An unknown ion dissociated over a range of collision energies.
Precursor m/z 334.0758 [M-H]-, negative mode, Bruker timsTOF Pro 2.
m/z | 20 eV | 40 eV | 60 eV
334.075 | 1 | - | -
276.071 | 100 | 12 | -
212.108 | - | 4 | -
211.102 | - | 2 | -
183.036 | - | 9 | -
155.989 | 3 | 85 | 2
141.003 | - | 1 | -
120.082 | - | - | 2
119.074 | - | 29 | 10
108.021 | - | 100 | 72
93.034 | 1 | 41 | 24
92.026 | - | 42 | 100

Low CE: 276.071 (C14H14NO3S-) most intense. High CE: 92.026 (C6H4O-) most intense.
FRAGMENTS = 276.071 C14H14NO3S-, 155.989 C6H4O3S-, 93.034 C6H5O-, 92.026 C6H4O-
FORMULA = C16H17NO5S
SMILES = Cc1ccc(NS(=O)(=O)c2ccc(OCC(=O)O)cc2)cc1C
